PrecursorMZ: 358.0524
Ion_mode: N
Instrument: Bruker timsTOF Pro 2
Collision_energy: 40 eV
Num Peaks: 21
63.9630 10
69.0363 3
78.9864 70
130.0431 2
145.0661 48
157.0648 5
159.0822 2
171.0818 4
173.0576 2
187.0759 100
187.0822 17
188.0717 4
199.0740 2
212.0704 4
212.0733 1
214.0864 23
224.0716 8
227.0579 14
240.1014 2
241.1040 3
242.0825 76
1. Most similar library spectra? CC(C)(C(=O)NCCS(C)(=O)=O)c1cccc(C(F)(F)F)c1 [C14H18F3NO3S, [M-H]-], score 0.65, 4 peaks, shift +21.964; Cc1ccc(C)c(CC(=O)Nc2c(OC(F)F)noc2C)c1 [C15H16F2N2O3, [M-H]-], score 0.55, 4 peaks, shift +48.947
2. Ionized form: [M+Cl]-
3. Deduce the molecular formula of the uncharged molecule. C15H17NO5S
4. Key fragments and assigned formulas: 242.0825 C14H12NO3-, 187.0759 C12H11O2-, 78.9864 CH3O2S-
5. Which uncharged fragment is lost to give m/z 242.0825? CH5ClO2S
6. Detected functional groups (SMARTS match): amide; sulfone; alcohol; benzene ring; furan
7. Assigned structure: CCc1ccc2occ(C(=O)NC3CS(=O)(=O)CC3O)c2c1
